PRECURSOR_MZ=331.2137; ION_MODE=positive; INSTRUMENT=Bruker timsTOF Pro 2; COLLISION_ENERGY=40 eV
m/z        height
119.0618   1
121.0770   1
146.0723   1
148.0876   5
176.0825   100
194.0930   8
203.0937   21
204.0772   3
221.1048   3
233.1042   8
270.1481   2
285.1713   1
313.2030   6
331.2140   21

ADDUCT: [M+H]+
PRECURSOR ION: C18H27N4O2+
FORMULA: C18H26N4O2
RDBE: 8
GROUPS: amide; lactam; aniline nitrogen; pyridine; piperidine; piperazine
NAME: 4-[2-(2-propylpiperidine-1-carbonyl)pyridin-4-yl]piperazin-2-one
SMILES: CCCC1CCCCN1C(=O)c1cc(N2CCNC(=O)C2)ccn1
